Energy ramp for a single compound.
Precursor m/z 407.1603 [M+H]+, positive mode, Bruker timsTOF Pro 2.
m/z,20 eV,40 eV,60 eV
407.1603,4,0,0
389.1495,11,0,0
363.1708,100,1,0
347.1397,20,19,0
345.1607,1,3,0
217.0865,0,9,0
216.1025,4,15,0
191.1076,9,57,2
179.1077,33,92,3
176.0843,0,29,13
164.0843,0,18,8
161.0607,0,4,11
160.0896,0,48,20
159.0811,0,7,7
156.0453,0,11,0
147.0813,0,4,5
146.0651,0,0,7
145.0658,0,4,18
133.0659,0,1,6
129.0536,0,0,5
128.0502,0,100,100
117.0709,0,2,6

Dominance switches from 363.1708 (C22H23N2O3+) to 128.0502 (C9H6N+) across the collision energy range.
Q: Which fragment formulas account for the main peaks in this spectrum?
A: 389.1495 C23H21N2O4+, 363.1708 C22H23N2O3+, 347.1397 C21H19N2O3+, 216.1025 C13H14NO2+, 191.1076 C12H15O2+, 179.1077 C11H15O2+, 176.0843 C11H12O2+, 164.0843 C10H12O2+
Q: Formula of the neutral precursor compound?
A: C23H22N2O5
Q: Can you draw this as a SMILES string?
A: COc1cc2c(cc1OC)C(CC(=O)O)N(C(=O)c1ccc3ccccc3n1)CC2
